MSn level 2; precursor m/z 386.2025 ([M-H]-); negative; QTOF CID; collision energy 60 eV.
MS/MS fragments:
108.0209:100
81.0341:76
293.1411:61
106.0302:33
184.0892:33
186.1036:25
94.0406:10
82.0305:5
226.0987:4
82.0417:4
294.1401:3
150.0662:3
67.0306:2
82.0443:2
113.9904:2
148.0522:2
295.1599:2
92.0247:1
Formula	C20H29N5OS
Smiles	CSC1CN(CC(=O)N=c2cc[nH]n2Cc2cccc(C)c2)CC1N(C)C
